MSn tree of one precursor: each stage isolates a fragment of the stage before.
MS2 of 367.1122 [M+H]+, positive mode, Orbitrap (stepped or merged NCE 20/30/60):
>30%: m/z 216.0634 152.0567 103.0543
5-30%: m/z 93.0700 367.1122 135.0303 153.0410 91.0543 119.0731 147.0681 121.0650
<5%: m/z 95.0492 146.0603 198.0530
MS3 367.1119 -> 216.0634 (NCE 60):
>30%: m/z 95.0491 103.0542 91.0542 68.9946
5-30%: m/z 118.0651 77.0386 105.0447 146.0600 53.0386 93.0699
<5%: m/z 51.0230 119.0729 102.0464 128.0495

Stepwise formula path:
C15H14F3N6O2+ -(C5H5N5O)-> C10H9F3NO+
FORMULA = C15H13F3N6O2
SMILES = Nc1nc(OCc2ccc(CNC(=O)C(F)(F)F)cc2)c2[nH]cnc2n1
